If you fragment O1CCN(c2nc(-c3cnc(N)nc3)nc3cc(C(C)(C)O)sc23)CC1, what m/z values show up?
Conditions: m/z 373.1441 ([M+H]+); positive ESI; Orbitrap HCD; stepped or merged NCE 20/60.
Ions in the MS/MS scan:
s > 30 %: m/z 357.113 [C16H17N6O2S+],373.144 [C17H21N6O2S+]
m 5–30 %: m/z 228.034 [C10H6N5S+],271.076 [C12H11N6S+],315.102 [C14H15N6OS+],358.121 [C16H18N6O2S+]
w ≤ 5 %: m/z 230.050 [C10H8N5S+],244.065 [C11H10N5S+],286.076 [C13H12N5OS+],313.087 [C14H13N6OS+],314.095
